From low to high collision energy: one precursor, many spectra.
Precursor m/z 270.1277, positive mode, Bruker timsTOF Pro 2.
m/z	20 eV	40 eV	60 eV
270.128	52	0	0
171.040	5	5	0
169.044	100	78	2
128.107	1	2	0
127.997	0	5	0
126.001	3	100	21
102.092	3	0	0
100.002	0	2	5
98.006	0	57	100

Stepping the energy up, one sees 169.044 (C7H9N2OS+) lose its lead to 98.006 (C4H4NS+).
What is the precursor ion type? [M+H]+. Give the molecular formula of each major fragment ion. 169.044 C7H9N2OS+, 126.001 C5H4NOS+, 98.006 C4H4NS+. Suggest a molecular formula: C12H19N3O2S. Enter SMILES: Cc1ncc(C(=O)NCCN2CCOCC2C)s1.
